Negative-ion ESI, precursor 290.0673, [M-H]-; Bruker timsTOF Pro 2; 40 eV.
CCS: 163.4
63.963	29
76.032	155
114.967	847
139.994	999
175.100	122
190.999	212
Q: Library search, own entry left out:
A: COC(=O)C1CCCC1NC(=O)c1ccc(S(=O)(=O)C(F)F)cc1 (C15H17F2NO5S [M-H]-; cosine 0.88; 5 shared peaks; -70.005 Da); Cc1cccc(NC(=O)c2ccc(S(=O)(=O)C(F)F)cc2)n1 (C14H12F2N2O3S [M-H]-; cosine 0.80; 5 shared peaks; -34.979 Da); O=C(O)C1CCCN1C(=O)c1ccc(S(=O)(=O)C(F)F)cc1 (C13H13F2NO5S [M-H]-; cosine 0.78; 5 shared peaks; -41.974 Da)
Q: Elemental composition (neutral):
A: C12H15F2NO3S
Q: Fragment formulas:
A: 190.999 C7H5F2O2S-; 175.100 C11H13NO-; 139.994 C6H4O2S-; 114.967 CHF2O2S-; 76.032 C6H4-
Q: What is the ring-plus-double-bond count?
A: 5
Q: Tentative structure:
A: CC(C)(C)NC(=O)c1ccc(S(=O)(=O)C(F)F)cc1
